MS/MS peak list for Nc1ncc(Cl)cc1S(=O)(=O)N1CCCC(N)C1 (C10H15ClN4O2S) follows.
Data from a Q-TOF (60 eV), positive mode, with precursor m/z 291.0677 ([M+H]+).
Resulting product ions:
over 30%: [99.995 / 127.006 [C5H4ClN2+] / 92.037 [C5H4N2+] / 84.081 [C5H10N+]]
5 to 30%: [72.985 / 115.007 / 111.996 / 82.066 [C5H8N+]]
